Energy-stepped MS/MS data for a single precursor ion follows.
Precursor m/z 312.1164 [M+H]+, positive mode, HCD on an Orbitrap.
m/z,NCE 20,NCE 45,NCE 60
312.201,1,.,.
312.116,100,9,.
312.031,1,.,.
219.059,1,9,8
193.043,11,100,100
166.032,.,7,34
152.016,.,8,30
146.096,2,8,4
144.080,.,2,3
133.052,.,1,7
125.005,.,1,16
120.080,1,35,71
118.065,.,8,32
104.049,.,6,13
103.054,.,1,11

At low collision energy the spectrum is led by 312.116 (C17H18N3OS+); at high energy, 193.043 (C9H9N2OS+) takes over.
{"formula": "C17H17N3OS", "smiles": "Oc1ccc2nc(N3CCN(c4ccccc4)CC3)sc2c1"}
